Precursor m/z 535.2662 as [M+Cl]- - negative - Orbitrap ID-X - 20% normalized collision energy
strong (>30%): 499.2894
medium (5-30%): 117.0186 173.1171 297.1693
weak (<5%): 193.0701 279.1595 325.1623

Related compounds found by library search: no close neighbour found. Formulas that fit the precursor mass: C25H39F3N4O3 (-1.3 ppm), C26H43F2N2O3P (-2.3 ppm), C27H43ClF2N2O2 (-2.6 ppm), C26H44O9 (-3.5 ppm), C29H47Cl2FO (-4.0 ppm); 70 CHNOPSFCl formulas within 5 ppm. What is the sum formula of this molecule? C26H44O9. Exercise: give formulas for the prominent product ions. 499.2894 C26H43O9-, 297.1693 C16H25O5-, 279.1595 C16H23O4-, 173.1171 C9H17O3-. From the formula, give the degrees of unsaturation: 5. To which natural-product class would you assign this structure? Polyketides / Linear polyketides / Open-chain polyketides. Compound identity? Mupirocin. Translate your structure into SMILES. CC(=CC(=O)OCCCCCCCCC(=O)O)CC1OCC(CC2OC2C(C)C(C)O)C(O)C1O.
